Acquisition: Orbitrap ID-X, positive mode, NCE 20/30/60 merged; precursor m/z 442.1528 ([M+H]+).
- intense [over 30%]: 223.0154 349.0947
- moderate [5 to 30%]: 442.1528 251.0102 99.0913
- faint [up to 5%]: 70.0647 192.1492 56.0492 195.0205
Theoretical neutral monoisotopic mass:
441.1455
Identify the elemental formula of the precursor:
C23H25ClN3O4+
Which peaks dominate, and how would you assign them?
349.0947 C17H18ClN2O4+, 251.0102 C12H8ClO4+, 223.0154 C11H8ClO3+, 99.0913 C5H11N2+
Identify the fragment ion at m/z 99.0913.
C5H11N2+
Anyone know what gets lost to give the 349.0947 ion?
C6H7N
What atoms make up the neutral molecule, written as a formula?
C23H24ClN3O4
Output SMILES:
Cc1c(CC(=O)N2CCN(CCc3ccccn3)CC2)c(=O)oc2cc(O)c(Cl)cc12
